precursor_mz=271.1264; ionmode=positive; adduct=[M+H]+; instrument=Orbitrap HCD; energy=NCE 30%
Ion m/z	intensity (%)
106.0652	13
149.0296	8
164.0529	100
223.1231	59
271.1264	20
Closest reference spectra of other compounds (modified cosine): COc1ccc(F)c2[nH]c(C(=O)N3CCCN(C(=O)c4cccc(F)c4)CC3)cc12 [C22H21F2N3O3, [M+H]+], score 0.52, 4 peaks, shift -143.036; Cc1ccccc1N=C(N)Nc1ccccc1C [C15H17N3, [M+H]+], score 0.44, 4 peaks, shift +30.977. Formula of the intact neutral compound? C16H18N2S. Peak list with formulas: 223.1231 C15H15N2+, 164.0529 C9H10NS+, 106.0652 C7H8N+. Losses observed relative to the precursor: CH4S (methanethiol) to 223.1231. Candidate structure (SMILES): CSC(=Nc1ccc(C)cc1)Nc1ccc(C)cc1.
